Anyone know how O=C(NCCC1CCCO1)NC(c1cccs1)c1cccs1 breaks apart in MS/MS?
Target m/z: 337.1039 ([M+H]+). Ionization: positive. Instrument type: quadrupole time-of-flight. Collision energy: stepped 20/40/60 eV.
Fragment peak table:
strong (>30%): 178.999 [C9H7S2+]
medium (5-30%): 135.026 180.995
weak (<5%): 91.054 112.022 [C5H6NS+] 134.019 147.025
